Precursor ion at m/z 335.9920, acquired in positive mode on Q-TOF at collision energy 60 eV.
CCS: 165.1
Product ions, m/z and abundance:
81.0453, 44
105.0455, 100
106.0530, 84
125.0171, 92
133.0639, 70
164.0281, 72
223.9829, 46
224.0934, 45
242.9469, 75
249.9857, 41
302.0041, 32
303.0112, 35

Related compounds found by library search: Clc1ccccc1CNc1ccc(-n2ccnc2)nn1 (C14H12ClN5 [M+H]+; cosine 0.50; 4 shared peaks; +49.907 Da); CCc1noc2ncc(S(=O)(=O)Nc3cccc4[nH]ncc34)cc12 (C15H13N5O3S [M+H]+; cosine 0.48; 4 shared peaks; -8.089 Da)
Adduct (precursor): [M+H]+
Chemical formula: C12H10BrN5S
What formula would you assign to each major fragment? 242.9469 C7H6BrN3S+; 164.0281 C7H6N3S+; 133.0639 C7H7N3+; 125.0171 C5H5N2S+; 81.0453 C4H5N2+
Q: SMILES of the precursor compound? Cc1nc2[nH]c(SCc3ncccn3)nc2cc1Br
